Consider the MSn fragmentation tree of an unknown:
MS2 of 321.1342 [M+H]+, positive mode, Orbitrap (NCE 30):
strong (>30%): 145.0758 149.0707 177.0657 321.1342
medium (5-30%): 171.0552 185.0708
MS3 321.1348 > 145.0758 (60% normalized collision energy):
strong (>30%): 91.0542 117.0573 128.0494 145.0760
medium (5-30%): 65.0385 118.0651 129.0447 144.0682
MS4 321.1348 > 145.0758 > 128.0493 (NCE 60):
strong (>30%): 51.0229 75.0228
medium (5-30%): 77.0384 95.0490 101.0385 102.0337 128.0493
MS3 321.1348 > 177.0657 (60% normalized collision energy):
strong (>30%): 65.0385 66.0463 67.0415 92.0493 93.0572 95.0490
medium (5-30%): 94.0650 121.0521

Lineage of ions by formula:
C18H17N4O2+ -(C9H8N2O2)-> C9H9N2+ -(H3N)-> C9H6N+
C18H17N4O2+ -(C9H8N2)-> C9H9N2O2+
Q: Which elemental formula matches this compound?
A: C18H16N4O2
Q: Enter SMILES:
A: O=C(Cn1nc(C2CC2)ccc1=O)Nc1cccc2ncccc12
